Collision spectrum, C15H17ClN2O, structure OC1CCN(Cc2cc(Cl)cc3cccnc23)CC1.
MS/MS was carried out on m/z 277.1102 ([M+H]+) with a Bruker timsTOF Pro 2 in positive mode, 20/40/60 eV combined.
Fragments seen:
176.0269[100]
141.0580[85]
277.1109[83]
140.0502[10]
114.0469[7]
Collision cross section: 160.6
